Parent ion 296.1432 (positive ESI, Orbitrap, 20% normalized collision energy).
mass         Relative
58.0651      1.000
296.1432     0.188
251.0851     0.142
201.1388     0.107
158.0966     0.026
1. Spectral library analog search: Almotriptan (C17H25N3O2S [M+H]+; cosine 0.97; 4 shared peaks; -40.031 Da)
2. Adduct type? [M+H]+
3. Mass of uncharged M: 295.1354
4. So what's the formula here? C14H21N3O2S
5. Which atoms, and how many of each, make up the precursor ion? C14H22N3O2S+
6. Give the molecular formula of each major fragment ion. 251.0851 C12H15N2O2S+, 201.1388 C13H17N2+, 58.0651 C3H8N+
7. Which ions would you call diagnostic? 58.0651 = dimethyliminium
8. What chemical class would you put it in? Tryptamines and derivatives
9. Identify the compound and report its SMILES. CNS(=O)(=O)Cc1ccc2[nH]cc(CCN(C)C)c2c1
10. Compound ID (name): sumatriptan
